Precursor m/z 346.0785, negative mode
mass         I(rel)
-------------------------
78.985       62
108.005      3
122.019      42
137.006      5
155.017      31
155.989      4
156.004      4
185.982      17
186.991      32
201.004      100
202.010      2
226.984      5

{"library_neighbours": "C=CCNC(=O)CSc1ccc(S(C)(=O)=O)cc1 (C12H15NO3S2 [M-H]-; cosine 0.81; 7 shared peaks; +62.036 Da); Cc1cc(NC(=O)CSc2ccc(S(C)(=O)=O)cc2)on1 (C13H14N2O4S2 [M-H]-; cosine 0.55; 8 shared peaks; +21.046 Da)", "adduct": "[M+HCOO]-", "candidate_formulas": "C15H18Cl2FN (+0.9 ppm), C13H19NO3S2 (-1.1 ppm), C10H18ClF2N3OS (-8.0 ppm); 43 CHNOPSFCl formulas within 10 ppm", "formula": "C13H19NO3S2", "fragments": "201.004 C8H9O2S2-; 186.991 C7H7O2S2-; 155.017 C7H7O2S-; 122.019 C7H6S-; 78.985 CH3O2S-", "smiles": "CC(C)CNC(=O)CSc1ccc(S(C)(=O)=O)cc1", "name": "2-[(4-methanesulfonylphenyl)sulfanyl]-N-(2-methylpropyl)acetamide", "instrument": "Bruker timsTOF Pro 2", "collision_energy": "40 eV", "ccs": "175.0"}
